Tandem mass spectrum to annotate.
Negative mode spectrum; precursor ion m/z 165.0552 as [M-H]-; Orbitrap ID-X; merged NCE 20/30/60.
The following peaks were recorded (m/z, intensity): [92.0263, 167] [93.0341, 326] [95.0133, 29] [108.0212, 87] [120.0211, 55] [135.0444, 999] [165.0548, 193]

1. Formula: C9H10O3
2. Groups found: ketone; phenol; alcohol; benzene ring
3. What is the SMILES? O=C(CCO)c1ccc(O)cc1
4. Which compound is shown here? 3,4'-Dihydroxypropiophenone
